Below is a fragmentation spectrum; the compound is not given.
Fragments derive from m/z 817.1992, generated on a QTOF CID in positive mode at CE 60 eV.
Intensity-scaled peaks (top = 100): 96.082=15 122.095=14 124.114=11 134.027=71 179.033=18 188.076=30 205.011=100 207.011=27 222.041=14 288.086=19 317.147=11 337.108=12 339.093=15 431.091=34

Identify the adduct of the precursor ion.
[2M+H]+
Molecular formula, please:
C19H21FN2O3S2
Elucidated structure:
O=C(NC(CN1CCCS1(=O)=O)C1CC1)c1ccc(-c2ccccc2F)s1
